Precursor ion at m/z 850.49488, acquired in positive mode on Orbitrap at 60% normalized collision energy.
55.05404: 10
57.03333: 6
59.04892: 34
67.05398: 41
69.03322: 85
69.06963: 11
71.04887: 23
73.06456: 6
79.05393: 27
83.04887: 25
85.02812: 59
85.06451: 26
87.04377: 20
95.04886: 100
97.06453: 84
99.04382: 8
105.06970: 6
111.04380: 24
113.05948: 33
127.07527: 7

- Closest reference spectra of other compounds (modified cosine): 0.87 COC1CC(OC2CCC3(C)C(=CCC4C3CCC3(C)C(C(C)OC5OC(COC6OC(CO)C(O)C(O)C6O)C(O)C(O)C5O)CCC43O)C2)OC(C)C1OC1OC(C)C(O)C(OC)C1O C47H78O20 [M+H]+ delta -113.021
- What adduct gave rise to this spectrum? [M+NH4]+
- what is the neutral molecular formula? C45H68O14
- Note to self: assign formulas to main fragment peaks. 97.06453 C6H9O+; 95.04886 C6H7O+; 69.03322 C4H5O+
- Count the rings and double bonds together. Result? 12
- Contained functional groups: ester; ketone; alcohol; methoxy; epoxide; steroid-type tetracycle
- Structure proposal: CC=C(C)C(=O)OC1C2C3(C)CCC(OC4CC(OC)C(OC5OC(C)C(O)C(OC)C5O)C(C)O4)CC3CCC23OC32CCC(C(C)=O)C2(C)C1OC(=O)C(C)=CC
- Which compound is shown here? Marsdenoside B
- Most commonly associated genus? Marsdenia
